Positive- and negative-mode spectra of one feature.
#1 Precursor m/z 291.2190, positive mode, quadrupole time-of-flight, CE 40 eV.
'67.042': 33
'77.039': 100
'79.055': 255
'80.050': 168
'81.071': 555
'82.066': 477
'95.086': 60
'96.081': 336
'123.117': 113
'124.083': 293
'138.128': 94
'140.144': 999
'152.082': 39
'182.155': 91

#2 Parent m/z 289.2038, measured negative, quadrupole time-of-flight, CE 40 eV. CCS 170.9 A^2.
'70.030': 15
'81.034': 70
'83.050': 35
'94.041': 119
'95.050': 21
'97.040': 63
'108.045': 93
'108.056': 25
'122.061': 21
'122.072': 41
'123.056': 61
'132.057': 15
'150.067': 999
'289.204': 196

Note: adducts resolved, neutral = 290.2117 from 291.2190 as [M+H]+, 290.2111 from 289.2038 as [M-H]-.
Provide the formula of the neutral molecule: C16H26N4O. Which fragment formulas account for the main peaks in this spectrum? from the [M+H]+ precursor, 140.144 C9H18N+; 96.081 C6H10N+; 82.066 C5H8N+; 81.071 C6H9+; 79.055 C6H7+. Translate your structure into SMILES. CC1CCC2(CCN(C(=O)CCCCc3c[nH]nn3)C2)C1.
